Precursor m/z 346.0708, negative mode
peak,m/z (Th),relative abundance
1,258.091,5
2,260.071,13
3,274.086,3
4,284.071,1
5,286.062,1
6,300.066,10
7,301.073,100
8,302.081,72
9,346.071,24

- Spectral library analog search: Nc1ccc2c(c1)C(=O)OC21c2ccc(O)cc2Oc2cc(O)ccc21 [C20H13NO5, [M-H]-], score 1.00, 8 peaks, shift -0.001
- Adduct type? [M-H]-
- Neutral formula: C20H13NO5
- Assign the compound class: 1-benzopyrans
- Connectivity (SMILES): Nc1ccc2c(c1)C1(OC2=O)c2ccc(O)cc2Oc2cc(O)ccc21
- Library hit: 6-Aminofluorescein
- MS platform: Orbitrap ID-X
- Which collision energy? NCE 30
